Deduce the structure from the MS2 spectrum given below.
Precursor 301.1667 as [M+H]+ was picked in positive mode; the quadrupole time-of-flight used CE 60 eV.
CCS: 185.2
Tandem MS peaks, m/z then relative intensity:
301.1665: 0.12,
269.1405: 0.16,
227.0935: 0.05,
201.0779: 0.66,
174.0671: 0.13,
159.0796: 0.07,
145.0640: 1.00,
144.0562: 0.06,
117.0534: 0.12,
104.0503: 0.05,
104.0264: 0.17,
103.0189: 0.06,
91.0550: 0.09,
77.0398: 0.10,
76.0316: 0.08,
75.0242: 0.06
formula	C16H20N4O2
groups	amide; alcohol; benzene ring; piperidine
smiles	CC1(C)CN(C(=O)c2ccc(-n3cnnc3)cc2)CCC1O
